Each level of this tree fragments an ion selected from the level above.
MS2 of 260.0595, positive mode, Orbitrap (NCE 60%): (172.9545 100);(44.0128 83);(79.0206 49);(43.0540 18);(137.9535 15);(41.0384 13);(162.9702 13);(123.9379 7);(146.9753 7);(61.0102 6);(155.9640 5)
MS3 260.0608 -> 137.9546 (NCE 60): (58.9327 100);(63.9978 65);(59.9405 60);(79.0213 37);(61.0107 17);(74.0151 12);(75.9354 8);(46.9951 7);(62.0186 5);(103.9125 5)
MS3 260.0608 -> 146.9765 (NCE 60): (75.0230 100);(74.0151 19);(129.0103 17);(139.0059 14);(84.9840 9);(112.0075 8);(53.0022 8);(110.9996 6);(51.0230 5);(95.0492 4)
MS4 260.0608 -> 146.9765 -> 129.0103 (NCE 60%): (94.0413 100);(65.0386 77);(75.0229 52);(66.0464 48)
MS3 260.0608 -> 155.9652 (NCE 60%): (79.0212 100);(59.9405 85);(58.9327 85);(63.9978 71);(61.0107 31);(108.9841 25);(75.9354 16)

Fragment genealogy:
C12H16Cl2NO+ -(C6H11NO)-> C6H5Cl2+
- Which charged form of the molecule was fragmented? [M+H]+
- Suggest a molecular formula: C12H15Cl2NO
- Is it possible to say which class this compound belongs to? Benzenoids > Benzene and substituted derivatives > Benzoic acids and derivatives
- What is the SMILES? CCCC(C)NC(=O)c1ccc(Cl)c(Cl)c1
